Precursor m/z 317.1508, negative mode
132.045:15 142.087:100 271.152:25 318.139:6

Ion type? [M-H]-. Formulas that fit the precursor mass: C17H22N2O4 (+0.4 ppm), C13H26F3O3P (+2.9 ppm), C12H23ClN6O2 (+3.1 ppm), C11H23N6O3P (+3.6 ppm), C12H22F4N2O3 (+4.5 ppm); 34 CHNOPSFCl formulas within 10 ppm. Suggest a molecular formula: C17H22N2O4. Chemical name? 1-[2-(4-acetamidophenyl)acetyl]-6-methylpiperidine-3-carboxylic acid. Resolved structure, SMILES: N1(C(=O)Cc2ccc(NC(C)=O)cc2)CC(C(=O)O)CCC1C. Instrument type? Bruker timsTOF Pro 2. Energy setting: 20/40/60 eV combined. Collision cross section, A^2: 181.0.
